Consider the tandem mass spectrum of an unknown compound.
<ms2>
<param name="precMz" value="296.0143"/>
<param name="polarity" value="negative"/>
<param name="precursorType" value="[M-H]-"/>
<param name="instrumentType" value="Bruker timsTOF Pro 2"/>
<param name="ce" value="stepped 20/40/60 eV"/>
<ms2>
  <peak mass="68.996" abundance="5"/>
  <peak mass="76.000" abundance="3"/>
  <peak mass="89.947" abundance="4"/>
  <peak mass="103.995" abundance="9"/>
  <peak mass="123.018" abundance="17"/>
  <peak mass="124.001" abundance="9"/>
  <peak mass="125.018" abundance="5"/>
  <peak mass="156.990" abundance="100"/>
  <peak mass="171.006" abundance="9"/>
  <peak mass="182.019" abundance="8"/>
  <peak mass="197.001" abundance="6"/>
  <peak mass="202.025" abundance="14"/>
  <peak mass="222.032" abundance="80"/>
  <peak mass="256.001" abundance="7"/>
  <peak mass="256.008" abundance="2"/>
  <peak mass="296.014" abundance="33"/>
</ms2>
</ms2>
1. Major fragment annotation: 256.001 C9H7FN3OS2-; 156.990 C5H5N2S2-; 125.018 C5H5N2S-; 124.001 C3HF3NO-; 103.995 C3F2NO-; 76.000 C2F2N-; 68.996 CF3-
2. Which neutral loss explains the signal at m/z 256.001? F2H2
3. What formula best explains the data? C9H10F3N3OS2
4. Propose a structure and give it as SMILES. s1c(SCC(=O)NCC(F)(F)F)nnc1C1CC1
5. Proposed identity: 2-[(5-cyclopropyl-1,3,4-thiadiazol-2-yl)sulfanyl]-N-(2,2,2-trifluoroethyl)acetamide
